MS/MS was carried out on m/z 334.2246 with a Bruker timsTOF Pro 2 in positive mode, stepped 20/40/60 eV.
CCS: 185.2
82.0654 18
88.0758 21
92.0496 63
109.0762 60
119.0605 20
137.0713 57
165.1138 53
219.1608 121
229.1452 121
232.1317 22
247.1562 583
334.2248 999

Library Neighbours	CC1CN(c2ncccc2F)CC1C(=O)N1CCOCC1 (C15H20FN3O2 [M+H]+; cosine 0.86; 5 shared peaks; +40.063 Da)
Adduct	[M+H]+
Formula	C17H27N5O2
Fragments	247.1562 C13H19N4O+; 229.1452 C13H17N4+; 219.1608 C12H19N4+; 165.1138 C8H13N4+; 137.0713 C7H9N2O+; 109.0762 C6H9N2+; 92.0496 C6H6N+
Neutral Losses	C4H9NO (morpholine) to 247.1562
Smiles	CCc1nnc(N2CC(C)C(C(=O)N3CCOCC3)C2)nc1CC
